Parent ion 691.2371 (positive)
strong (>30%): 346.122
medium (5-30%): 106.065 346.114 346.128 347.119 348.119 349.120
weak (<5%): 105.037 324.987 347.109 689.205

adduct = [2M+H]+
formula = C17H19N3O3S
precursor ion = C34H39N6O6S2+
fragments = 346.122 C17H20N3O3S+; 106.065 C7H8N+
rdbe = 10
smiles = c1(CNS(=O)(=O)C2CN(C(=O)c3ccccc3)C2)ccc(C)nc1
instrument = Bruker timsTOF Pro 2
collision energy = 40 eV
